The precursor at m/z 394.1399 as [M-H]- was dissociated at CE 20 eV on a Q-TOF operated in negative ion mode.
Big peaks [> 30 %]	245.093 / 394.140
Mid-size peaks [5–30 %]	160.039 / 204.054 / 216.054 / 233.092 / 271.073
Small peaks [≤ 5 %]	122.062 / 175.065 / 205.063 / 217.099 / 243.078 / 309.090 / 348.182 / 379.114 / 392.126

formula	C21H21N3O5
smiles	CCN(CC(=O)Nc1ccc(OC)cc1)C(=O)c1ccc2c(c1)C(=O)N(C)C2=O
name	2-[N-ethyl-1-(2-methyl-1,3-dioxo-2,3-dihydro-1H-isoindol-5-yl)formamido]-N-(4-methoxyphenyl)acetamide
